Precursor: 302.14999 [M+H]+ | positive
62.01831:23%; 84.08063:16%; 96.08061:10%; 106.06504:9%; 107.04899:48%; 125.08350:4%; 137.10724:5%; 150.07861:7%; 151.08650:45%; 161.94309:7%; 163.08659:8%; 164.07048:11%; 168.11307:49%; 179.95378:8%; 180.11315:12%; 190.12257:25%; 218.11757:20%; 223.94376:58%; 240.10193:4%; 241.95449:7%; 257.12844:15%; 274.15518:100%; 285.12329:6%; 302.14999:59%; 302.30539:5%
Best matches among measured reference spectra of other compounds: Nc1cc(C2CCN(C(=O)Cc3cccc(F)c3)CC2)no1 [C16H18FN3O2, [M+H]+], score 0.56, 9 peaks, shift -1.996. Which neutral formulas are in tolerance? C16H19N3O3 (+0.2 ppm), C9H25ClN5O2P (-2.4 ppm), C11H22F3N3OS (-2.8 ppm), C12H23F3NO2P (+2.9 ppm), C10H25Cl2N5O (-3.0 ppm); 14 CHNOPSFCl formulas within 5 ppm. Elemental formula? C16H19N3O3. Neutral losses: CO (carbon monoxide) to 274.15518; CH3NO (formamide (or NH3 + CO)) to 257.12844. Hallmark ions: 84.08063 = tetrahydropyridinium (piperidine type). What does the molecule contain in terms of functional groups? amide; benzene ring; piperidine. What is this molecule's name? 1-[4-(5-AMINO-1,2-OXAZOL-3-YL)PIPERIDIN-1-YL]-2-PHENOXYETHAN-1-ONE. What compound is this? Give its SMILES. c1ccc(OCC(=O)N2CCC(c3cc(N)on3)CC2)cc1. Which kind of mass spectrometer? Orbitrap ID-X. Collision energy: 20% (normalized).
